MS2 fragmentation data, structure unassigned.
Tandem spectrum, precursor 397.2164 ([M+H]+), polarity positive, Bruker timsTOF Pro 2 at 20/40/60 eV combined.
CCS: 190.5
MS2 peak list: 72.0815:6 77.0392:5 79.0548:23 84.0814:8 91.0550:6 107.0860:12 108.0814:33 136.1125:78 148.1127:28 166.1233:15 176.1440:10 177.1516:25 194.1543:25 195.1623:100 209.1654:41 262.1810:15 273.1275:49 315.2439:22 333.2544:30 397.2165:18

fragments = 195.1623 C12H21NO+; 136.1125 C9H14N+; 108.0814 C7H10N+
formula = C20H32N2O4S
smiles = CC1(C)CN(S(=O)(=O)Cc2cc(C(C)(C)C)on2)CC2(CC3CCC2C3)O1
